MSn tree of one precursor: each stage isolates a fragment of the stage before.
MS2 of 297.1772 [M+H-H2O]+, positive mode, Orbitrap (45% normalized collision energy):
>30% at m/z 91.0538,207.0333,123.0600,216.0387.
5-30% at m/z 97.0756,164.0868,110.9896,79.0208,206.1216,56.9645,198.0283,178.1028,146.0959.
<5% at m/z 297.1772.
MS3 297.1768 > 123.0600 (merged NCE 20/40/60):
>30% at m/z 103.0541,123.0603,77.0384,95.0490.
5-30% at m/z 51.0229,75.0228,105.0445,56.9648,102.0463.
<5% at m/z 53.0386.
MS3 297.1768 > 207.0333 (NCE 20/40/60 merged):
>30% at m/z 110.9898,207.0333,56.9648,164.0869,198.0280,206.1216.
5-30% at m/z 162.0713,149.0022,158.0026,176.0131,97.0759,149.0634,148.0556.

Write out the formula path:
C19H22FN2+ -(C11H14N2)-> C8H8F+
What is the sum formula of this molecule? C19H23FN2O. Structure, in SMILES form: c1(C(O)CN2CCN(Cc3ccccc3)CC2)ccc(F)cc1. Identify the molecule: 2-(4-benzyl-1-piperazinyl)-1-(4-fluorophenyl)ethanol.
